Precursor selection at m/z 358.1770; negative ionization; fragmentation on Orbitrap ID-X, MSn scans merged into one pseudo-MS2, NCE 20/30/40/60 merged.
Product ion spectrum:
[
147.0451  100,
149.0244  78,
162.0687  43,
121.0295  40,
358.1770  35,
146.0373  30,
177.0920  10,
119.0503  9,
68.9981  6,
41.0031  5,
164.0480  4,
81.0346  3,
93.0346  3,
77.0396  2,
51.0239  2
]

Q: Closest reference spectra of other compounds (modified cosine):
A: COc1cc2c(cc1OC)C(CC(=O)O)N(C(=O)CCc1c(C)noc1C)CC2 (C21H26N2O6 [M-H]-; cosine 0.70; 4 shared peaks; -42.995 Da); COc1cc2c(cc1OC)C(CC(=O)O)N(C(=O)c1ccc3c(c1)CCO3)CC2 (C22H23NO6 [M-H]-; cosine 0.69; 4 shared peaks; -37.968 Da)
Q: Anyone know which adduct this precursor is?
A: [M-H]-
Q: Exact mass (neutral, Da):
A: 359.1845
Q: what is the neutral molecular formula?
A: C19H25N3O4
Q: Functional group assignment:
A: carboxylic acid, methoxy, tertiary amine, benzene ring, pyrazole
Q: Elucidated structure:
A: COc1cc2c(cc1OC)C(CC(=O)O)N(Cc1cn(C)nc1C)CC2
